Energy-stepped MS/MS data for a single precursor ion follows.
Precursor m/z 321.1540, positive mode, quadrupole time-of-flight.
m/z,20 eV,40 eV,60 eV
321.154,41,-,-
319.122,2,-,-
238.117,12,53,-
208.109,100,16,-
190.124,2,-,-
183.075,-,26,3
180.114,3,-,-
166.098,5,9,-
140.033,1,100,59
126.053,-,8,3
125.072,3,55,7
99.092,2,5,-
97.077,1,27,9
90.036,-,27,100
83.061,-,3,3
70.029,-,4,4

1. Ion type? [M+H]+
2. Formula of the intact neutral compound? C13H19F3N4O2
3. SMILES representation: Cc1cc(CN2CCN(C(=O)N(C)CC(F)(F)F)CC2)no1
